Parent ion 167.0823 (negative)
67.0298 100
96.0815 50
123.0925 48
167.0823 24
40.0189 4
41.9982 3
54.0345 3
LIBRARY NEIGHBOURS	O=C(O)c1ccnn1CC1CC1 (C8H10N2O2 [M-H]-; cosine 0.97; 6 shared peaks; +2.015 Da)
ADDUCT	[M-H]-
CANDIDATE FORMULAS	C8H12N2O2 (-1.8 ppm)
FORMULA	C8H12N2O2
FRAGMENTS	123.0925 C7H11N2-, 67.0298 C3H3N2-
SMILES	CC(C)Cn1nccc1C(=O)O
NAME	1-ISOBUTYL-1H-PYRAZOLE-5-CARBOXYLIC ACID
INSTRUMENT	Orbitrap ID-X
COLLISION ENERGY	stepped or merged NCE 15/20/60
